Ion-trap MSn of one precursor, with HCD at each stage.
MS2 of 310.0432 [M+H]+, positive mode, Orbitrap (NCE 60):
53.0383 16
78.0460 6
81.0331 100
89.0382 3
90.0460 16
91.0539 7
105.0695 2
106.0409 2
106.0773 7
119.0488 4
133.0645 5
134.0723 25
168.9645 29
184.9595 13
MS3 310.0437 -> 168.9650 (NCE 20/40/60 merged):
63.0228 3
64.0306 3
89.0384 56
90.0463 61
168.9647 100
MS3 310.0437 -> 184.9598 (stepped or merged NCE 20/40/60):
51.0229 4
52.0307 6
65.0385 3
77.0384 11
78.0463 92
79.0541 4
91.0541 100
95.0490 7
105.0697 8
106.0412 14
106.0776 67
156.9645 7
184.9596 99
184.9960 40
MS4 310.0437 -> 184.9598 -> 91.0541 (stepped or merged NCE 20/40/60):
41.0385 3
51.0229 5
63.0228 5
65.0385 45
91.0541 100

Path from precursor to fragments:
C14H17BrNO2+ -(C7H11NO2)-> C7H6Br+
C14H17BrNO2+ -(C7H11NO)-> C7H6BrO+
Formula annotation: C14H16BrNO2. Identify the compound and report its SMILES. CCOc1ccc(Br)cc1CNCc1ccco1. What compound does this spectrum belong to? 1-(5-bromo-2-ethoxyphenyl)-N-(furan-2-ylmethyl)methanamine.
